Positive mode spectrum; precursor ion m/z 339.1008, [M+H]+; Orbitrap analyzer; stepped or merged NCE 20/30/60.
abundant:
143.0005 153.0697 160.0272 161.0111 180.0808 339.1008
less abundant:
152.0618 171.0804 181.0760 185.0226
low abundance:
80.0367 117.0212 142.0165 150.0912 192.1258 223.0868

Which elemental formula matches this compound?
C18H15ClN4O
What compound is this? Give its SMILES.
Cn1cc(Cl)c(C(=O)NN=Cc2ccc3c4c(cccc24)CC3)n1
Exam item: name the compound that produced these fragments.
4-chloro-N'-(1,2-dihydro-5-acenaphthylenylmethylene)-1-methyl-1H-pyrazole-3-carbohydrazide
